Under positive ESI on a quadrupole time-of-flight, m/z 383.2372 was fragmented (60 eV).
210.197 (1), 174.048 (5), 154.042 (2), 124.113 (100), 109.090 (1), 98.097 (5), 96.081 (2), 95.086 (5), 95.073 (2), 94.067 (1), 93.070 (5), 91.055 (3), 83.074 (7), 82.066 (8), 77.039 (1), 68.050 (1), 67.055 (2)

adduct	[M+H]+
neutral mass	382.2293
formula	C18H28F2N6O
fragments	174.048 C6H6F2N3O+, 124.113 C8H14N+, 98.097 C6H12N+, 95.086 C7H11+, 93.070 C7H9+, 83.074 C5H9N+, 82.066 C5H8N+
smiles	CN1C2CCC1CC(N1CCN(C(=O)Nc3ccn(CC(F)F)n3)CC1)C2
